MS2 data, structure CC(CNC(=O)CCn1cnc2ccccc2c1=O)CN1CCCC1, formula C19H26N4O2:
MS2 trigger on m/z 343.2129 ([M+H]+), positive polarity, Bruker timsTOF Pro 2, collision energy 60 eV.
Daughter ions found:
weak [≤ 5 %]: m/z 130.0298 129.0451 104.0503 72.0461
medium [5–30 %]: m/z 126.1280 84.0819 72.0821
strong [> 30 %]: m/z 147.0562 126.0922 84.0456
